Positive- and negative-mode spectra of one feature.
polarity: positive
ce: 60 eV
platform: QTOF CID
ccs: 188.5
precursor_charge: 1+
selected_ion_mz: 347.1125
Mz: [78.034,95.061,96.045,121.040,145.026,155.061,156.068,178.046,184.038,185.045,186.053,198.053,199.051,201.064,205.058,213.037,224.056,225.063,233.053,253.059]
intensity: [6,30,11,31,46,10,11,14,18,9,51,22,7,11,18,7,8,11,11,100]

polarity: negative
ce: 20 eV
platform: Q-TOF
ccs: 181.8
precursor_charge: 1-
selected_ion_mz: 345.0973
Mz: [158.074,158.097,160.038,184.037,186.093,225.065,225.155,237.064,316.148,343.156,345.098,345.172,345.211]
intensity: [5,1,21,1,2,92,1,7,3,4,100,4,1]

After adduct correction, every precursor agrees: 346.1052 from 347.1125 as [M+H]+, 346.1046 from 345.0973 as [M-H]-.
formula: C17H13F3N4O
fragments: from the [M-H]- precursor, 237.064 C12H8F3N2-, 225.065 C11H8F3N2-
name: 5-methyl-N-(pyridin-3-yl)-1-[3-(trifluoromethyl)phenyl]-1H-pyrazole-4-carboxamide
smiles: Cc1c(C(=O)Nc2cccnc2)cnn1-c1cccc(C(F)(F)F)c1
